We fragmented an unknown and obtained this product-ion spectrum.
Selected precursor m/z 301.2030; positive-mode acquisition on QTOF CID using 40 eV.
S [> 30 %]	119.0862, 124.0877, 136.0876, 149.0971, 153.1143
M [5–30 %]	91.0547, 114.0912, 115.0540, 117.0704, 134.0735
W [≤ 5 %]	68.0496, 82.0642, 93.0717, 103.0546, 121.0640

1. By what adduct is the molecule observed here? [M+H]+
2. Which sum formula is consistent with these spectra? C17H24N4O
3. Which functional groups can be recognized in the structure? methoxy; secondary amine; benzene ring
4. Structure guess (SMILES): COc1ccc(C)cc1C(C)NCc1nnc(C2CC2)n1C
